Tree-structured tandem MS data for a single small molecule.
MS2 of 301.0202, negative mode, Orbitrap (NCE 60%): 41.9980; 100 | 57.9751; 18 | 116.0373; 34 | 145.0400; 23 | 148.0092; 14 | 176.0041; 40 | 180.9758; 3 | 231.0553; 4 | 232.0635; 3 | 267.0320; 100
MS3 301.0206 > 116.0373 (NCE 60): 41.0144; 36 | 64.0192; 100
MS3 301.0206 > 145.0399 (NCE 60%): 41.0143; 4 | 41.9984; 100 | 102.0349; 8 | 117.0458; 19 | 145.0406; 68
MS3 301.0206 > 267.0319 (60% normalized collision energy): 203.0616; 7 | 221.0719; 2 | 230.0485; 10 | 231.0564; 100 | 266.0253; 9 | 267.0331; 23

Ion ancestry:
C15H10ClN2OS- -(C8H6ClOS)-> C7H4N2-
C15H10ClN2OS- -(C7H5ClS)-> C8H5N2O-
C15H10ClN2OS- -(H2S)-> C15H8ClN2O-
1. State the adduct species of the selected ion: [M-H]-
2. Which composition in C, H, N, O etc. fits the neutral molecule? C15H11ClN2OS
3. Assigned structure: c1ccc2[nH]c(SCc3cccc(Cl)c3)nc(=O)c2c1
